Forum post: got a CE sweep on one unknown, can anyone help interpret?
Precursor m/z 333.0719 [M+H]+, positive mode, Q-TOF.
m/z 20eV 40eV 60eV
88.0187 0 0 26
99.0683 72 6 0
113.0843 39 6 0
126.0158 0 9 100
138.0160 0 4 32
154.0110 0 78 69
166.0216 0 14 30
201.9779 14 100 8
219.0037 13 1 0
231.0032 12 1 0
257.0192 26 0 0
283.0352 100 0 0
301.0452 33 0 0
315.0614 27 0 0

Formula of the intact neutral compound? C13H14F2N2O4S. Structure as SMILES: COC1CC(CO)N(S(=O)(=O)c2c(F)cc(C#N)cc2F)C1.
